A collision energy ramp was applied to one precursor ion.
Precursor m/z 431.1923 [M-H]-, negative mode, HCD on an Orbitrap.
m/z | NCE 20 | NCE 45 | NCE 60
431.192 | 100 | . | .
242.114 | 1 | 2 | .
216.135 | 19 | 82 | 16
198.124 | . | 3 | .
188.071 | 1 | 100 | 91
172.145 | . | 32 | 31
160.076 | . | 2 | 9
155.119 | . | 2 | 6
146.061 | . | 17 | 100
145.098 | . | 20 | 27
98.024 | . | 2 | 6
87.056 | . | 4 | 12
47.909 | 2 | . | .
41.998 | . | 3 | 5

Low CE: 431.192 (C21H27N4O6-) most intense. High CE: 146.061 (C9H8NO-) most intense.
1. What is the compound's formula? C21H28N4O6
2. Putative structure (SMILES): Cc1c(CC(=O)NCCCCC(NC(=O)C(C)N)C(=O)O)c(=O)oc2cc(N)ccc12
3. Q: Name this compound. D-Ala-Lys-AMCA
